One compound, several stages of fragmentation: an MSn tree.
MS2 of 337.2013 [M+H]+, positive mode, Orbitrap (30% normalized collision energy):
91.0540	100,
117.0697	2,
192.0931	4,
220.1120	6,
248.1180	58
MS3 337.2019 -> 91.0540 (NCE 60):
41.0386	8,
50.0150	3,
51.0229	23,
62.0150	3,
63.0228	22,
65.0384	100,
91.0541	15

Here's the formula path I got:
C20H25N4O+ -(C13H18N4O)-> C7H7+
Suggest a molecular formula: C20H24N4O. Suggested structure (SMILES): c1ccccc1-c1nn(Cc2ccccc2)nc1CNC(C)(C)CO.
